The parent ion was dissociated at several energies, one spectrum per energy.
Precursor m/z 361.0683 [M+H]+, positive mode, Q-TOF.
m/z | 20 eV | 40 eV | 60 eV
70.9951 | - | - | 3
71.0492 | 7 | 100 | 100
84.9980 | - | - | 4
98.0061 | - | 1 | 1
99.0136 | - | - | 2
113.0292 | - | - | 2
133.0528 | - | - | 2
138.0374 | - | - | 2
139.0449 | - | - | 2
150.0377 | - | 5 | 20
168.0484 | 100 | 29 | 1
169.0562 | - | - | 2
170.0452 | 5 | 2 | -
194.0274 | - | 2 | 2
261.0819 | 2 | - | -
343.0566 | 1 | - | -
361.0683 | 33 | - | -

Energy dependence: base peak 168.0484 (C8H10NOS+) at low CE -> 71.0492 (C4H7O+) at high CE.
Fragment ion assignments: 168.0484 C8H10NOS+; 150.0377 C8H8NS+; 71.0492 C4H7O+. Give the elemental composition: C17H16N2O3S2. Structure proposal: c1csc(Oc2ccc(OCc3csc(C4CCCO4)n3)cc2)n1.
